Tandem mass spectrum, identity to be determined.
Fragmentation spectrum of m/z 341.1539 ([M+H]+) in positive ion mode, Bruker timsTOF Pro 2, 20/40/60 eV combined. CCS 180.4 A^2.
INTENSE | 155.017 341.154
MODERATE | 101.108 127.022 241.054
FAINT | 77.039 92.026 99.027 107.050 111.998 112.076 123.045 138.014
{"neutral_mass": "340.1457", "precursor_ion": "C16H25N2O4S+", "fragments": "241.054 C11H13O4S+, 155.017 C7H7O2S+, 127.022 C6H7OS+", "diagnostic_ions": "77.039 = phenyl", "formula": "C16H24N2O4S", "rdbe": "6", "groups": "amide, sulfone, methoxy, secondary amine, benzene ring, piperazine", "smiles": "COc1ccc(S(=O)(=O)CC(C)C(=O)N2CCNCC2C)cc1"}
